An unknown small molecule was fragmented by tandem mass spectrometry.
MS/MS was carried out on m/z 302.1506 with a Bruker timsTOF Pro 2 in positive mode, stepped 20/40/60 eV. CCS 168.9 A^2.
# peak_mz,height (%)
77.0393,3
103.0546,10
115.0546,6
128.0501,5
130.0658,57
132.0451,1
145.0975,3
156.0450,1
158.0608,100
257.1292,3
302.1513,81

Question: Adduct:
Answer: [M+H]+
Question: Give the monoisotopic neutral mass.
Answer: 301.1426
Question: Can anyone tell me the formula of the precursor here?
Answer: C16H20N3O3+
Question: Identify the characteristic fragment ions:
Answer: 77.0393 = phenyl
Question: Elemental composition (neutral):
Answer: C16H19N3O3
Question: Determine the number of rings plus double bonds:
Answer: 9
Question: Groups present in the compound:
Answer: amide, alcohol, tertiary amine, benzene ring, pyridine, piperidine
Question: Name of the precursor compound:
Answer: 3-hydroxy-1-[(2-oxo-1,2-dihydroquinolin-3-yl)methyl]piperidine-3-carboxamide
Question: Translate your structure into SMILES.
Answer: NC(=O)C1(O)CCCN(Cc2cc3ccccc3[nH]c2=O)C1
